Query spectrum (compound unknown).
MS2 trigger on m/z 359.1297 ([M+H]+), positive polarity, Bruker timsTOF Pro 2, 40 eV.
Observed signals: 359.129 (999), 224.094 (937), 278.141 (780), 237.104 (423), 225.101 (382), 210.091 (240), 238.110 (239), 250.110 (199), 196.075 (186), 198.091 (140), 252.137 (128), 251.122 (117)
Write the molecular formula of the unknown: C16H18N6O2S
What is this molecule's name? 1-{5-phenyl-[1,2,4]triazolo[1,5-a]pyrimidin-7-yl}piperidine-4-sulfonamide
Candidate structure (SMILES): NS(=O)(=O)C1CCN(c2cc(-c3ccccc3)nc3ncnn23)CC1
